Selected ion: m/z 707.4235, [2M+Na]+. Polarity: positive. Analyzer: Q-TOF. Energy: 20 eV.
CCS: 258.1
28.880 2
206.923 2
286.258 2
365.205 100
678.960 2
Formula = C18H26N6O
